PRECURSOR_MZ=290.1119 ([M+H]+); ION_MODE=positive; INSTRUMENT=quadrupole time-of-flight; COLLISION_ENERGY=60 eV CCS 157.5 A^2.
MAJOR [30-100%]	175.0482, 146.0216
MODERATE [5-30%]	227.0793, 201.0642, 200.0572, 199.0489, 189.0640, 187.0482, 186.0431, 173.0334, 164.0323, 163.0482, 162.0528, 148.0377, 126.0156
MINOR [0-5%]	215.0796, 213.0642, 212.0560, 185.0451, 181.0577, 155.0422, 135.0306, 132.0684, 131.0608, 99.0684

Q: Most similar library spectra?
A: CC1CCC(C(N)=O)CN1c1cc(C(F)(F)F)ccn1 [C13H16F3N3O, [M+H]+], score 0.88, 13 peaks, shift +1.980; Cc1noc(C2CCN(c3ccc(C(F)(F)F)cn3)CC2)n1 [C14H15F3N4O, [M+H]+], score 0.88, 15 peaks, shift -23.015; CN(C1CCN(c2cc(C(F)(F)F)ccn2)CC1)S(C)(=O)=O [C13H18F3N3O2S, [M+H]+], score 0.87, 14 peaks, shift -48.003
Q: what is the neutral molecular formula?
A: C12H14F3N3O2
Q: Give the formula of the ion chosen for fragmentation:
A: C12H15F3N3O2+
Q: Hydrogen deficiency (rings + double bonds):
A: 6
Q: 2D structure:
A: NC(=O)C1(O)CCCN(c2cc(C(F)(F)F)ccn2)C1
Q: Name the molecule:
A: 3-hydroxy-1-[4-(trifluoromethyl)pyridin-2-yl]piperidine-3-carboxamide
